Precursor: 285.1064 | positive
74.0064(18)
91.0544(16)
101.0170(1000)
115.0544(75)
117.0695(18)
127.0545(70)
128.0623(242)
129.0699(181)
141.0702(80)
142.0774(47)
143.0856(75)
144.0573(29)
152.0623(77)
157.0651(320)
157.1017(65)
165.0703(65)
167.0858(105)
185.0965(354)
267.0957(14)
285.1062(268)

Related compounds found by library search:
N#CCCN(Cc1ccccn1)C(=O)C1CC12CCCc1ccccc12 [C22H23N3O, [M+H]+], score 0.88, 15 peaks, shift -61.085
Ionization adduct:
[M+H]+
Formula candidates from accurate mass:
C16H16N2OS (+2.8 ppm), C14H21O2PS (-3.0 ppm), C15H18ClFO2 (+4.2 ppm), C12H22ClFO2S (-7.7 ppm), C17H17O2P (+8.8 ppm); 31 CHNOPSFCl formulas within 10 ppm
Elemental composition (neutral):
C16H16N2OS
Determine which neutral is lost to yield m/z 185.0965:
C3H4N2S
Predicted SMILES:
O=C(Nc1nccs1)C1CC12CCCc1ccccc12
Instrument:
Bruker timsTOF Pro 2
Which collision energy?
stepped 20/40/60 eV
Collision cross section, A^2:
160.3
